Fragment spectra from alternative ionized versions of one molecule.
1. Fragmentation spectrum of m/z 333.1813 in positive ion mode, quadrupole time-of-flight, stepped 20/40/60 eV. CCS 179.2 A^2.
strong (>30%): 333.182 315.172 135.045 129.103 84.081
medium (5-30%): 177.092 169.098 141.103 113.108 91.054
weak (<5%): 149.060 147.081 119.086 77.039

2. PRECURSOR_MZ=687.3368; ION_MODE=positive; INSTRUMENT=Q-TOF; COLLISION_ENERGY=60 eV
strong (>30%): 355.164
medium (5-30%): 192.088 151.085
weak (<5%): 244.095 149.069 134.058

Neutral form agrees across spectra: 332.1740 from 333.1813 as [M+H]+; 332.1738 from 687.3368 as [2M+Na]+.
{"formula": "C18H24N2O4", "fragments": "from the [M+H]+ precursor, 315.172 C18H23N2O3+, 141.103 C7H13N2O+, 135.045 C8H7O2+, 129.103 C6H13N2O+, 84.081 C5H10N+", "name": "2-[(2,2-dimethyl-2,3-dihydro-1-benzofuran-7-yl)oxy]-N-(2-oxoazepan-3-yl)acetamide", "smiles": "C(Oc1cccc2c1OC(C)(C)C2)C(=O)NC1CCCCNC1=O"}
